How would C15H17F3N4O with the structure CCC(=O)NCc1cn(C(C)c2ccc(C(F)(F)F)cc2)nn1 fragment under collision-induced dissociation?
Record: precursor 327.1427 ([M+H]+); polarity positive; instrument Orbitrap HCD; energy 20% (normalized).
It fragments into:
54.034 4
99.066 88
137.082 6
155.093 100
173.057 17
226.084 6
271.117 6
327.143 5
